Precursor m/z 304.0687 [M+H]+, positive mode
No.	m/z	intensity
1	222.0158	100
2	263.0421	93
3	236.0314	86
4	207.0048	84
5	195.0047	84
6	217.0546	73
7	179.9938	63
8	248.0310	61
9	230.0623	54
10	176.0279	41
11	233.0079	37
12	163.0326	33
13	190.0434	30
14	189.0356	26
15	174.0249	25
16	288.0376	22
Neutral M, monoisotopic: 303.0612
Possible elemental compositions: C13H13N5S2 (+0.6 ppm), C15H8F3N3O (-1.7 ppm), C11H14ClN3O5 (-2.6 ppm); 27 CHNOPSFCl formulas within 5 ppm
Give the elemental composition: C13H13N5S2
The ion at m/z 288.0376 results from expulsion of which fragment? CH4
Which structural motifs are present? pyridine, thiazole
SMILES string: CNc1nc(-c2cccc(-c3csc(NC)n3)n2)cs1
Instrument: Orbitrap ID-X
Which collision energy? NCE 60%
